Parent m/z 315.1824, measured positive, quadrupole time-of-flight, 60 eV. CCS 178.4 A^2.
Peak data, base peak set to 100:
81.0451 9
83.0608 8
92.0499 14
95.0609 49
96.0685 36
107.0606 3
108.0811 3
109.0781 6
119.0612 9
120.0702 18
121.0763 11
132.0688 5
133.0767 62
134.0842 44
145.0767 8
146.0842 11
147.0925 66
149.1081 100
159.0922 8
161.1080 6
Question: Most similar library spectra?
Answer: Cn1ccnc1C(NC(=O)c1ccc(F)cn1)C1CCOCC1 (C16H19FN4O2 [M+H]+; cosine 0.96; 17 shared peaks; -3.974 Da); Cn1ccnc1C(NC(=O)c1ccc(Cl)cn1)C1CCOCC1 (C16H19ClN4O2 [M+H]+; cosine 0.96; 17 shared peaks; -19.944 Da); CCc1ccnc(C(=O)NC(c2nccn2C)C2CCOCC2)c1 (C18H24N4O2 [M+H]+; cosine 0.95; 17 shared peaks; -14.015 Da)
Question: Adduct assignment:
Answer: [M+H]+
Question: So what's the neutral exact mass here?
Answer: 314.1743
Question: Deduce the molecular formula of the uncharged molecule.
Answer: C17H22N4O2
Question: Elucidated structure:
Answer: Cc1cccc(C(=O)NC(c2nccn2C)C2CCOCC2)n1
